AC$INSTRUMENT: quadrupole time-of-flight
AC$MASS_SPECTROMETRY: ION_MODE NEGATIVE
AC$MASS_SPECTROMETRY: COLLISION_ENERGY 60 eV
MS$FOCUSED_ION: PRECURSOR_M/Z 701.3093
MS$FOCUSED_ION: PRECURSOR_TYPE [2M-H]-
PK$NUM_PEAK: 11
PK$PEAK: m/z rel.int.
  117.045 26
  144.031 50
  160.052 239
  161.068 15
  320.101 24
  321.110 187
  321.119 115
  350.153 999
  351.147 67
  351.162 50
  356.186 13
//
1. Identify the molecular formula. C20H21N3O3
2. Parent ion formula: C40H41N6O6-
3. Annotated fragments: 350.153 C20H20N3O3-; 160.052 C8H6N3O-
4. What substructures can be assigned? amide, benzene ring, imidazole
5. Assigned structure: n1c[nH]c2ccc(C(=O)NCc3cc4c(cc3OCC)CC(C)O4)cc12
